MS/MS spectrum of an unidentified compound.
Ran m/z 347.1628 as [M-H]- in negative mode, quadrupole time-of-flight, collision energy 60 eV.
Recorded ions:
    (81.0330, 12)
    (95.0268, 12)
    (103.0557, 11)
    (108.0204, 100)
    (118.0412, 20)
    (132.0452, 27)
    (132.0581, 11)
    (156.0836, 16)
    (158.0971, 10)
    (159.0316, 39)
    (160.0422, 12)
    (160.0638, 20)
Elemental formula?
C19H20N6O
Canonical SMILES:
CCC1c2ccccc2CCN1C(=O)Nc1cnn(-c2ncccn2)c1
